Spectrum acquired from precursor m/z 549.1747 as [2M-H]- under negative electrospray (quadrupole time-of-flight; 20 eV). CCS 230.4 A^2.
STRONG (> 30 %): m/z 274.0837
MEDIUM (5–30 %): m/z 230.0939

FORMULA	C13H13N3O4
PRECURSOR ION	C26H25N6O8-
SMILES	O=C(NCc1ccc(C(=O)O)o1)c1cc(C2CC2)[nH]n1
